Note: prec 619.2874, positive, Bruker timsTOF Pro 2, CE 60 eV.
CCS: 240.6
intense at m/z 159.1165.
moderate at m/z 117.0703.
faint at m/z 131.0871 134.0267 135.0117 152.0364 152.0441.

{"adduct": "[2M+H]+", "formula": "C16H23NO3S", "precursor_ion": "C32H47N2O6S2+", "fragments": "159.1165 C12H15+, 152.0364 C4H10NO3S+, 135.0117 C4H7O3S+, 117.0703 C9H9+", "groups": "amide, alcohol, benzene ring", "smiles": "C(=O)(CS(=O)CCO)NC(C)c1ccc2c(c1)CCCC2"}
